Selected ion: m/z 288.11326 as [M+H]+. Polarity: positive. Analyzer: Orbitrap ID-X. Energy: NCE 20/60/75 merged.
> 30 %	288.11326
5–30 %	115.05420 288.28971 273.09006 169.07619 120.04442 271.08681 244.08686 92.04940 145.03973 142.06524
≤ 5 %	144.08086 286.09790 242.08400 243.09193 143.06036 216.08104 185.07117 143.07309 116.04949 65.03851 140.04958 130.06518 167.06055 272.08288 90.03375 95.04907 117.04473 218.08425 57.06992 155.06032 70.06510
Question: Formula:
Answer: C18H13N3O
Question: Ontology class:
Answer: Pyridoindoles
Question: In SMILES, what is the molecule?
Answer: c1ccc2nc3n(c(=O)c2c1)CCc1c-3[nH]c2ccccc12
Question: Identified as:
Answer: Rutaecarpine
Question: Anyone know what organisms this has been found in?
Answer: Tetradium ruticarpum, Zanthoxylum integrifoliolum, Zanthoxylum rhetsum and 8 more
